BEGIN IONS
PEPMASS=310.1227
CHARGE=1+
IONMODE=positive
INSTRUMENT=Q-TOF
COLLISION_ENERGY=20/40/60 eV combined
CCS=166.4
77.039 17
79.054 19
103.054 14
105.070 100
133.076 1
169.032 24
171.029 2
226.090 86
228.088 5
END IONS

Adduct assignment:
[M+H]+
Possible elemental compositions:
C14H17ClFN5 (-0.7 ppm), C14H19N3O3S (+2.3 ppm), C8H20N7O2PS (+5.6 ppm), C12H16FN7S (-5.7 ppm), C9H19F4N3O2S (+6.5 ppm); 36 CHNOPSFCl formulas within 10 ppm
What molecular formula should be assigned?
C14H19N3O3S
What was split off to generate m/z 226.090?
C3H4N2O
Resolved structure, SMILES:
Cc1ccc(S(=O)(=O)N(C)C(C)c2nc(C)no2)c(C)c1
